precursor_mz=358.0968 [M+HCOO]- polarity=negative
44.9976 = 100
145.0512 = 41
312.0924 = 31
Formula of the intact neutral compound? C15H15N5OS
Major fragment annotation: 312.0924 C15H14N5OS-
Neutral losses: CH2O2 (formic acid from the adduct) to 312.0924
In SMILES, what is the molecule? O=C(Cc1ccsc1)NCCn1ccc(-c2cnccn2)n1
Which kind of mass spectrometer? Orbitrap ID-X
Energy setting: merged NCE 15/20/60
